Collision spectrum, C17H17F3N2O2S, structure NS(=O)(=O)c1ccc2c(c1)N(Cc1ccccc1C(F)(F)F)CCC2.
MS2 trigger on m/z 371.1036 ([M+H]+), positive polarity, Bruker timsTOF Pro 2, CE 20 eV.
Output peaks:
132.0816 21
159.0421 30
196.0431 4
211.0543 30
212.0621 81
290.1168 10
291.1232 63
331.0922 5
371.1039 100
Collision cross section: 174.7
